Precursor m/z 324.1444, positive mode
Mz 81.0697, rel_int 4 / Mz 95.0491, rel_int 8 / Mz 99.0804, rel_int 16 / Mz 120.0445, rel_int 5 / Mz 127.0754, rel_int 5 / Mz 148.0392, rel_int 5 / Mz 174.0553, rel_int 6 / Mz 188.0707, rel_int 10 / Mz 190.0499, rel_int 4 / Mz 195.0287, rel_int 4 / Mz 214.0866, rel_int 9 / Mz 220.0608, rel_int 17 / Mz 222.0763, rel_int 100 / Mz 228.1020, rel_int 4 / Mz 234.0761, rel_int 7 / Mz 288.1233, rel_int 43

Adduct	[M+NH4]+
Formula	C16H18O6
Precursor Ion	C16H22NO6+
Rdbe	8
Smiles	CC1CCCC2OC2C(=O)c2c(O)cc(O)cc2CC(=O)O1
Name	10,11-Epoxycurvularin
Instrument	Orbitrap ID-X
Collision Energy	NCE 20%
